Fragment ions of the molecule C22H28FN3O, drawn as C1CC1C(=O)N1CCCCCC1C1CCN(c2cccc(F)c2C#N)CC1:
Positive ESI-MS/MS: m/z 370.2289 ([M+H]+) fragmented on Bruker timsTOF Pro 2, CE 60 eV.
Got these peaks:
95.086 15 C7H11+
98.097 30 C6H12N+
147.036 29 C8H4FN2+
149.051 100 C8H6FN2+
163.067 21 C9H8FN2+
185.064 14 C12H8FN+
186.071 25 C12H9FN+
201.083 18 C12H10FN2+
